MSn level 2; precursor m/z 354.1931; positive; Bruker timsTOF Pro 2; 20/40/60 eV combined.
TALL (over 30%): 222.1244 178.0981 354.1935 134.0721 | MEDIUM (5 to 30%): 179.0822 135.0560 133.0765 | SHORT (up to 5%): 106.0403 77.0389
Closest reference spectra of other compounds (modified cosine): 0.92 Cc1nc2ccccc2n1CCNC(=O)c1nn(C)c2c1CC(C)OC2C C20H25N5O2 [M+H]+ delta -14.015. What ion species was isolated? [M+H]+. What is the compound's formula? C19H23N5O2. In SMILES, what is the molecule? Cc1nc2ccccc2n1CCNC(=O)c1n[nH]c2c1CC(C)OC2C.
